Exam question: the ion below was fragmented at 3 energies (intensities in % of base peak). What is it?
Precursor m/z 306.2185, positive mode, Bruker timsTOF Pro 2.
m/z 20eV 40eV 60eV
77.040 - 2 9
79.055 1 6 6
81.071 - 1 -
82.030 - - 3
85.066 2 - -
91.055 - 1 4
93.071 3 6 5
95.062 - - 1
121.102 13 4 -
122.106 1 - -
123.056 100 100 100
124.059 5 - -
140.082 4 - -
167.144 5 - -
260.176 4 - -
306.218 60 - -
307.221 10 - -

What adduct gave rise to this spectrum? [M+H]+
Which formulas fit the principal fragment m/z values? 123.056 C6H7N2O+, 121.102 C9H13+
Neutral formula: C17H27N3O2
2D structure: CCOC1CC(NC(=O)c2cnn(C)c2C)C12CCCCC2
